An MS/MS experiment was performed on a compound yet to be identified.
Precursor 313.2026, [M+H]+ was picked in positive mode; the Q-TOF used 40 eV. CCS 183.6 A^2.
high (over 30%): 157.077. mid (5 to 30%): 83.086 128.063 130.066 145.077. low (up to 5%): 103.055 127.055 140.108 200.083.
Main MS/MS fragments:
157.077 C10H9N2+, 145.077 C9H9N2+, 83.086 C6H11+
Anyone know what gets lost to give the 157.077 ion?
C8H16N2O
Give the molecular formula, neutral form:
C18H24N4O
Any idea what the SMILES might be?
CN(C(=O)NCc1ccc(-n2cccn2)cc1)C1CCCCC1
